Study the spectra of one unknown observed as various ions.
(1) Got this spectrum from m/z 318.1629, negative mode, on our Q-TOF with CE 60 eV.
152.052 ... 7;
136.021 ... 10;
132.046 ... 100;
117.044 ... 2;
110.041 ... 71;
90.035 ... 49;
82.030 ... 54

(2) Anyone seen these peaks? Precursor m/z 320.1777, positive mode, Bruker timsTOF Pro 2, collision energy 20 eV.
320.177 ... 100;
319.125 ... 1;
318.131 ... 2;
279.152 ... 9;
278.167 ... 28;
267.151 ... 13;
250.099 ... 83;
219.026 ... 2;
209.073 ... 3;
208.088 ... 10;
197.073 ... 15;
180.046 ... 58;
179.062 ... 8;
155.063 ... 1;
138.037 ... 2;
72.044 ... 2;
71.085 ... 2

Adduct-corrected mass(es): 319.1702 from 318.1629 as [M-H]-, 319.1704 from 320.1777 as [M+H]+.
FORMULA	C17H22FN3O2
FRAGMENTS	from the [M-H]- precursor, 136.021 C7H3FNO-; 132.046 C8H6NO-; 110.041 C6H5FN-; 90.035 C6H4N-; 82.030 C4H4NO-
NAME	N-(2-cyanoethyl)-N-(2,2-dimethylpropyl)-5-acetamido-2-fluorobenzamide
SMILES	CC(=O)Nc1ccc(F)c(C(=O)N(CCC#N)CC(C)(C)C)c1
